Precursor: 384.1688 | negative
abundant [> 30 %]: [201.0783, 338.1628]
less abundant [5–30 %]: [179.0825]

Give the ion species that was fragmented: [M+HCOO]-
Neutral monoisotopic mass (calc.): 339.1695
Empirical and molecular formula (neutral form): C18H21N5O2
Structure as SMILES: C12(NC(=O)Nc3cnn(-c4ccccc4)c3)CCCCC1NC(=O)C2
MS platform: Bruker timsTOF Pro 2
Which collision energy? 20 eV
CCS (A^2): 197.6
